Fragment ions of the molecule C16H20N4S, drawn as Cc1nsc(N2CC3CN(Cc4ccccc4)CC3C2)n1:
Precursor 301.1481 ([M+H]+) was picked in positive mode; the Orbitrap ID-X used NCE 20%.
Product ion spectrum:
pico m/z 91.0538, int. 31.5 <C7H7+>
pico m/z 120.0802, int. 2.3 <C8H10N+>
pico m/z 209.0853, int. 3.5 <C9H13N4S+>
pico m/z 260.1213, int. 2.1
pico m/z 301.1480, int. 100.0 <C16H21N4S+>
